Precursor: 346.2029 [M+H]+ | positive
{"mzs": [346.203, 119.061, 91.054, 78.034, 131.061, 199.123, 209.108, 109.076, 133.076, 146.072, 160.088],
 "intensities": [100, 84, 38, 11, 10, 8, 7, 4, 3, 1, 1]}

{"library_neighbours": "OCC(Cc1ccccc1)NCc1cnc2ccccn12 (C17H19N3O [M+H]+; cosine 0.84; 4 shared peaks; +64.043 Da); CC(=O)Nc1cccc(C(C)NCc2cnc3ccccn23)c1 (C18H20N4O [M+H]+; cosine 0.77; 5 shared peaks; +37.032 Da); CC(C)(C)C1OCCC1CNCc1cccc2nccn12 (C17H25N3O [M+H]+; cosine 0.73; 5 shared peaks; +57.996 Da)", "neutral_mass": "345.1953", "candidate_formulas": "C21H23N5 (+0.8 ppm), C18H24FN5O (-2.5 ppm), C20H28ClN3 (-4.5 ppm); 30 CHNOPSFCl formulas within 10 ppm", "formula": "C21H23N5", "fragments": "199.123 C13H15N2+; 131.061 C8H7N2+; 119.061 C7H7N2+; 91.054 C7H7+; 78.034 C5H4N+", "groups": "secondary amine, benzene ring, pyridine, imidazole, pyrazole", "smiles": "Cc1nn(Cc2ccccc2)c(C)c1CNCc1cnc2ccccn12", "instrument": "Bruker timsTOF Pro 2", "collision_energy": "stepped 20/40/60 eV", "ccs": "171.2"}
